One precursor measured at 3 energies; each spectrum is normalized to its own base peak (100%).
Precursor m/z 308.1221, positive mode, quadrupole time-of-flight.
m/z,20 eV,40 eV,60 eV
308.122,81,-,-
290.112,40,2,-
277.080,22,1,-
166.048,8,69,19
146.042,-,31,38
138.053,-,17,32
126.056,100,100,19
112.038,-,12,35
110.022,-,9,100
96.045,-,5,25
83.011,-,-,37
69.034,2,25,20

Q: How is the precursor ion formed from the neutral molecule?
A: [M+H]+
Q: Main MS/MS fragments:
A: 290.112 C12H15F3N3O2+, 277.080 C11H12F3N2O3+, 166.048 C6H7F3NO+, 138.053 C5H7F3N+, 112.038 C3H5F3N+, 110.022 C3H3F3N+, 83.011 C2H2F3+, 69.034 C4H5O+
Q: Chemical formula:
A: C12H16F3N3O3
Q: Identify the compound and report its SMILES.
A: CNC(=O)C1(C(=O)NC2CCN(CC(F)(F)F)C2=O)CC1
